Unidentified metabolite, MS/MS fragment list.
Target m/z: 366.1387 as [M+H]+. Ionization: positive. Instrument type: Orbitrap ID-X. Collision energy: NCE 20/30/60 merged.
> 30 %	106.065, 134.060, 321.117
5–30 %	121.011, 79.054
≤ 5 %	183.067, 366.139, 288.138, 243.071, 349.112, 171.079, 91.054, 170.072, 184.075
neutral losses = CH3NO (formamide (or NH3 + CO)) to 321.117
formula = C19H19N5OS
smiles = CCc1c(C#N)c(SC(C(N)=O)c2ccccc2)nc(N(C)C)c1C#N
